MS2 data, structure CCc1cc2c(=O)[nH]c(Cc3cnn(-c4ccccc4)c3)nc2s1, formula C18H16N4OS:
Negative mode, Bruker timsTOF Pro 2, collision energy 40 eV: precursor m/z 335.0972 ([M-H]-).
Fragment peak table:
BIG PEAKS (>30%): 216.031, 227.017, 242.040, 293.064, 308.087 | MID-SIZE PEAKS (5-30%): 92.051, 136.994, 152.018, 155.061, 179.029, 201.014, 203.028, 205.045, 215.015, 230.040, 231.048, 320.075, 335.096 | SMALL PEAKS (<5%): 178.020, 190.021
CCS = 188.3
